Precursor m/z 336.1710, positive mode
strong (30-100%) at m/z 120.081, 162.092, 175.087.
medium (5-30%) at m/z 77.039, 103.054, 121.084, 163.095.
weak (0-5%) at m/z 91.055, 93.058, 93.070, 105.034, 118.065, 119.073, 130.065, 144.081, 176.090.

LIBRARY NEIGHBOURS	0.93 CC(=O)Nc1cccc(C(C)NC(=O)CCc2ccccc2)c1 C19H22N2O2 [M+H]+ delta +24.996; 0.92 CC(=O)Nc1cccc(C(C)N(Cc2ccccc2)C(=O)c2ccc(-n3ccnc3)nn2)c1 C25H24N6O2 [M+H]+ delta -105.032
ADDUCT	[M+H]+
NEUTRAL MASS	335.1634
FORMULA	C20H21N3O2
GROUPS	amide, secondary amine, benzene ring
SMILES	c1ccccc1-c1cc(CNC(C)c2cccc(NC(C)=O)c2)no1
INSTRUMENT	Bruker timsTOF Pro 2
COLLISION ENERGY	stepped 20/40/60 eV
CCS	188.9
